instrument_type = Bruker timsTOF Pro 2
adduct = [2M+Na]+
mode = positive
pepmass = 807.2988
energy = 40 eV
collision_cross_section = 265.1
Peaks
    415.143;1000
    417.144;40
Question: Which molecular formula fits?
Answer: C23H21FN2O3
Question: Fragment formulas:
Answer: 415.143 C23H21FN2NaO3+
